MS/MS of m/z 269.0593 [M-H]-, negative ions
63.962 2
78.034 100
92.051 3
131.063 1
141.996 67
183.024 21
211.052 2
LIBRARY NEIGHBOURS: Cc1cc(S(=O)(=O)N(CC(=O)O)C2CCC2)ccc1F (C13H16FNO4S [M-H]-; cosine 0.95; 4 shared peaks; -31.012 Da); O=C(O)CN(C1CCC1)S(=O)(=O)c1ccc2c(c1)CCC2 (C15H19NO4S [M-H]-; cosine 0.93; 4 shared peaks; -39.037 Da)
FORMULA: C11H14N2O4S
GROUPS: carboxylic acid, sulfonamide, pyridine
SMILES: O=C(O)CN(C1CCC1)S(=O)(=O)c1cccnc1
INSTRUMENT: Bruker timsTOF Pro 2
COLLISION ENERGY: 40 eV
CCS: 167.6
